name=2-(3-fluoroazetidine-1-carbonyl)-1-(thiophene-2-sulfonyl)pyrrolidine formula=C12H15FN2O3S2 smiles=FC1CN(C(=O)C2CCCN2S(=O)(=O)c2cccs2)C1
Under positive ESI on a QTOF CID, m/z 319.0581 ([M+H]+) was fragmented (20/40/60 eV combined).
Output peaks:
82.996 = 96
98.990 = 223
146.957 = 829 <C4H3O2S2+>
207.060 = 31 <C7H12FN2O2S+>
216.015 = 1000 <C8H10NO2S2+>
235.056 = 36 <C8H12FN2O3S+>
250.001 = 35
319.059 = 96 <C12H16FN2O3S2+>
Ion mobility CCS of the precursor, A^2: 164.3
